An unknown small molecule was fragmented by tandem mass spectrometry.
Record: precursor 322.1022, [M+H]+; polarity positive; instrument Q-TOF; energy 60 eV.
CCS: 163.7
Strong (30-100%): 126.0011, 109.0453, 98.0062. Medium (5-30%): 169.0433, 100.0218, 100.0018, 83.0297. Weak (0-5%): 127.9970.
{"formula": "C15H16FN3O2S", "smiles": "O=C(NCCNC(=O)Cc1ccc(F)cc1)c1cnc(C)s1"}
